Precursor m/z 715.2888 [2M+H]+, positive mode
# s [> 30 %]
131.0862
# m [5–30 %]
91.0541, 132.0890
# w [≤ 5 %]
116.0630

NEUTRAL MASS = 357.1399
FORMULA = C20H23NO3S
DIAGNOSTIC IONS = 91.0541 = benzyl/tropylium
GROUPS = amide; sulfone; benzene ring
SMILES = CCS(=O)(=O)c1cccc(CC(=O)NCc2ccc(C3CC3)cc2)c1
NAME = N-[(4-cyclopropylphenyl)methyl]-2-[3-(ethanesulfonyl)phenyl]acetamide
INSTRUMENT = Bruker timsTOF Pro 2
COLLISION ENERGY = 60 eV
CCS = 268.8
